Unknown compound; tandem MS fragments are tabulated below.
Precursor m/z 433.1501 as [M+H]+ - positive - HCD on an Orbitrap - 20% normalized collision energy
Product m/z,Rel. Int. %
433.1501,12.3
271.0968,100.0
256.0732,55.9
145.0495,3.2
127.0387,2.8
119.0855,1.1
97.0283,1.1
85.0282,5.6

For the [M+H]+ case the neutral comes to 433.1501 - 1.0073 = 432.1428 Da.
My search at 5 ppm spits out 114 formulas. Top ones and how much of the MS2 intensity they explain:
C23H28O4S2 -0.2 ppm, 100%
C13H18F2N10O5 -0.3 ppm, 100%
C23H20N4O5 -1.3 ppm, 100%
C22H24O9 +1.8 ppm, 100%
Fragment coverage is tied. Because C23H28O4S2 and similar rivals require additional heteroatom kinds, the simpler C22H24O9 is chosen (+1.8 ppm; RDBE 11).
The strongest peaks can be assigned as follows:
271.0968 C16H15O4+, loss of an anhydrohexose (C6H10O5)
256.0732 C15H12O4+, loss of C7H13O5
145.0495 C6H9O4+, loss of C16H16O5
85.0282 C4H5O2+, loss of C18H20O7
The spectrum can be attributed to Homonataloin B, C22H24O9, C1(=O)c2c(O)cc(C)cc2C(C2OC(CO)C(O)C(O)C2O)c2ccc(O)c(OC)c21.
Natural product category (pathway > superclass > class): Polyketides > Polycyclic aromatic polyketides
Which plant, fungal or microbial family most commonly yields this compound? Asphodelaceae
